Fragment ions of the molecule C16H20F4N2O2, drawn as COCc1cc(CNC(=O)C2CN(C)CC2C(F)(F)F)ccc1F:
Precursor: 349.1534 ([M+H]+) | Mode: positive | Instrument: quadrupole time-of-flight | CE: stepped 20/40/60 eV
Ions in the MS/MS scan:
+++, > 30 %: [123.061 317.128 349.154]
++, 5–30 %: [77.040 103.055 152.069 153.072]
+, ≤ 5 %: [97.045 112.056 150.053 180.064 297.121]
